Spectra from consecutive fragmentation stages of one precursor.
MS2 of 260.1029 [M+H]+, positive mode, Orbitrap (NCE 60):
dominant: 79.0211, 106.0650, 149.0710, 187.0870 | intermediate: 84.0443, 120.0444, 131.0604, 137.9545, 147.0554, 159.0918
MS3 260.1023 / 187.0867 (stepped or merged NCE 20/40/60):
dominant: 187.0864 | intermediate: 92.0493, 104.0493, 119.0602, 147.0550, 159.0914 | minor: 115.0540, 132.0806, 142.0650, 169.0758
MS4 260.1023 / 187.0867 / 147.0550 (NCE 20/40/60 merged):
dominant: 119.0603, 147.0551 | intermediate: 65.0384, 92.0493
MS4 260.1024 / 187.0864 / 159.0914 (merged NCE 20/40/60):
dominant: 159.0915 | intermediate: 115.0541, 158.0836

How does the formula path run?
C13H14N3O3+, minus C2H3NO2 gives C11H11N2O+, minus C3H4 gives C8H7N2O+
C13H14N3O3+, minus C2H3NO2 gives C11H11N2O+, minus CO gives C10H11N2+
FORMULA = C13H13N3O3
SMILES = Nc1cccc2c1CN(C1CCC(=O)NC1=O)C2=O
NAME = Lenalidomide
